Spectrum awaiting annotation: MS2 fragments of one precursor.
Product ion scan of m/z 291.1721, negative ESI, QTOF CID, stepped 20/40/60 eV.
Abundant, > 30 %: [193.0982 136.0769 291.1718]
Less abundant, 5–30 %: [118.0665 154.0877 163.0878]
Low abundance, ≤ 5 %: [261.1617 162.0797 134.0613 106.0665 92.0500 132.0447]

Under [M-H]-, neutral M equals 291.1721 + 1.0073 = 292.1794 Da.
We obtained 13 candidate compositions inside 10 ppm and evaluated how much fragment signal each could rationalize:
C16H24N2O3 +2.3 ppm, 99%
C11H25ClN6O +5.3 ppm, 53%
C10H25N6O2P +5.9 ppm, 34%
C9H21FN8O2 +7.6 ppm, 87%
Note: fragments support C16H24N2O3 best. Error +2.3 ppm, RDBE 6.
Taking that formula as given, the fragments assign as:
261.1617 C15H21N2O2-, loss of formaldehyde (CH2O)
193.0982 C10H13N2O2-, loss of C6H10O
163.0878 C9H11N2O-, loss of C7H12O2
162.0797 C9H10N2O-, loss of C7H13O2
154.0877 C8H12NO2-, loss of C8H11NO
136.0769 C8H10NO-, loss of C8H13NO2
118.0665 C8H8N-, loss of C8H15NO3
Annotated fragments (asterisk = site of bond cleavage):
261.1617 *Cc1ccc(NC(=O)CNC(=O)CCC(C)C)cc1
193.0982 *NCC(=O)Nc1ccc(CCO)cc1
163.0878 *Cc1ccc(NC(=O)CN*)cc1
162.0797 *Cc1ccc(NC(=O)CN*)cc1
The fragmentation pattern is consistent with CC(C)CCC(=O)NCC(=O)Nc1ccc(CCO)cc1, formula C16H24N2O3.
